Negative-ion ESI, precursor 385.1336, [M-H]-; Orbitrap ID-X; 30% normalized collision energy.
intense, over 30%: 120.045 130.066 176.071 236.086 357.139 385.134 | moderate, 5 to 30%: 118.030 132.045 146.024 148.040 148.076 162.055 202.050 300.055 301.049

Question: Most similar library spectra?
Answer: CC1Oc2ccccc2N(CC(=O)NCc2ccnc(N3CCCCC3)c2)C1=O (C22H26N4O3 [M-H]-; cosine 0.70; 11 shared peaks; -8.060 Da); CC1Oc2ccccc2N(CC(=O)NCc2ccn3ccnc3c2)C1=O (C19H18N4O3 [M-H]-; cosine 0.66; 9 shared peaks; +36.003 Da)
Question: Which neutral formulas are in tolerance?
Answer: C11H26N6O5S2 (+0.7 ppm), C19H22N4O3S (-1.0 ppm), C13H21F3N4O6 (-1.1 ppm), C18H30Cl2F2S (-1.2 ppm), C10H22F4N4O7 (-4.1 ppm); 57 CHNOPSFCl formulas within 5 ppm
Question: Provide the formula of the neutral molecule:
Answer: C19H22N4O3S
Question: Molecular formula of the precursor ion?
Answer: C19H21N4O3S-
Question: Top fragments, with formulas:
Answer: 357.139 C18H21N4O2S-, 176.071 C10H10NO2-, 148.076 C9H10NO-, 130.066 C9H8N-, 120.045 C7H6NO-
Question: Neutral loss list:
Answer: CO (carbon monoxide) to 357.139
Question: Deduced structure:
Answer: CC1Oc2ccccc2N(CC(=O)NC2CCN(c3nccs3)CC2)C1=O
